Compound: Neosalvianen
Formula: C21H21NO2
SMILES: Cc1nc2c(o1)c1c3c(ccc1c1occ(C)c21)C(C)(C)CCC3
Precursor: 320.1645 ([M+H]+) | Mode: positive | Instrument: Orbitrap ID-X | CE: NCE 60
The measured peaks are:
236.0827 [74]
250.0987 [88]
264.1141 [107]
277.1117 [98]
290.1174 [783] <C19H16NO2+>
304.1332 [999] <C20H18NO2+>
305.1408 [407] <C20H19NO2+>
320.1644 [629] <C21H22NO2+>
